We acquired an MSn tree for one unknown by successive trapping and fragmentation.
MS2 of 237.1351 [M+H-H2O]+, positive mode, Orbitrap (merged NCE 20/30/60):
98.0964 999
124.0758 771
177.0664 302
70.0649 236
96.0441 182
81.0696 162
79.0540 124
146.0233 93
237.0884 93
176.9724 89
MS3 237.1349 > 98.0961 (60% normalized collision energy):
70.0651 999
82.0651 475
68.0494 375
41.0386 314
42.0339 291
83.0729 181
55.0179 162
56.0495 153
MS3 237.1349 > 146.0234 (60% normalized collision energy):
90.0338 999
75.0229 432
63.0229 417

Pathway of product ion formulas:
C11H17N4O2+ -(C5H5N3O2)-> C6H12N+
Formula	C11H18N4O3
Smiles	Cc1nc(CNC(=O)N2CCCC(C)(O)C2)no1
